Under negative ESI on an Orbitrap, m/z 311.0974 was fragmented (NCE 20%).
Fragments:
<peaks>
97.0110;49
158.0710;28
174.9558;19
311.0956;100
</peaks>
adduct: [M-H]-
neutral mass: 312.1045
candidate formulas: C10H15F3N4O4 (+0.4 ppm), C16H16N4OS (+0.6 ppm), C11H20O10 (-3.1 ppm); 24 CHNOPSFCl formulas within 5 ppm
formula: C16H16N4OS
groups: amide; pyridine; thiophene; pyrazole
smiles: Cn1nc(-c2ccncc2)cc1CNC(=O)Cc1cccs1
